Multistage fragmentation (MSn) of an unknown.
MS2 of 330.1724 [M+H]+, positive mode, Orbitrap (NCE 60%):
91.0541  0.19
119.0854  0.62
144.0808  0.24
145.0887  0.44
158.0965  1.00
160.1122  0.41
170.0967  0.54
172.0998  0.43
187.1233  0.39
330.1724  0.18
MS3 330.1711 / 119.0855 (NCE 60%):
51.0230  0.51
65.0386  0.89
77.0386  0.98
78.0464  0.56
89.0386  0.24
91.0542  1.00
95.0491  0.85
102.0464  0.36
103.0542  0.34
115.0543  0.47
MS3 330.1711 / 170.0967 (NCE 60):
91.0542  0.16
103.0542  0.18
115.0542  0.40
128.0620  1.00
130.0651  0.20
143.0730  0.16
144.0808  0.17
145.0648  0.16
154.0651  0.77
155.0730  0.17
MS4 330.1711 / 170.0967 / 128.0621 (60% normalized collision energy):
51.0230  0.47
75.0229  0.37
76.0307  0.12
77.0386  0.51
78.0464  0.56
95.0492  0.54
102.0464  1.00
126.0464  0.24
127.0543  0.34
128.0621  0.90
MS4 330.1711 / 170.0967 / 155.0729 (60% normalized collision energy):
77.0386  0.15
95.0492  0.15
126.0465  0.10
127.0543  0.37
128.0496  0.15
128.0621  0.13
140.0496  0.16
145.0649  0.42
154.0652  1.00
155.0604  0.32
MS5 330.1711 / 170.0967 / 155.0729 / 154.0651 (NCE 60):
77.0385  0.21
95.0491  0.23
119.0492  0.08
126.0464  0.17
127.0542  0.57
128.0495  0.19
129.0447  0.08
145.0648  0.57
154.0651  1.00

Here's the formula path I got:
C20H20N5+, minus C11H9N5 gives C9H11+
FORMULA	C20H19N5
CLASS	Benzenoids > Benzene and substituted derivatives > Benzonitriles
NAME	Dapivirine
SMILES	Cc1cc(C)c(Nc2ccnc(Nc3ccc(C#N)cc3)n2)c(C)c1
